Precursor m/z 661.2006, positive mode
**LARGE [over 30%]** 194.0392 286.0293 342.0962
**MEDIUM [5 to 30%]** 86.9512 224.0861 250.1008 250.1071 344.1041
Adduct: [2M+Na]+
Formula: C14H19F2NO3S
Smiles: CC1(C)CCN(Cc2c(F)ccc(O)c2F)CCS1(=O)=O
Instrument: Bruker timsTOF Pro 2
Collision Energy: 60 eV
Ccs: 231.1
